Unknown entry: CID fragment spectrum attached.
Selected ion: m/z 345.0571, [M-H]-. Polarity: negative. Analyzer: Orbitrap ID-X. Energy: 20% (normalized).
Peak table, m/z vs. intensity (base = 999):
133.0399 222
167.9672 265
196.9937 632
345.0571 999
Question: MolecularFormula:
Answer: C16H15ClN4OS
Question: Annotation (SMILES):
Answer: CN(CC(=O)NCc1ccncc1)c1nc2c(Cl)cccc2s1
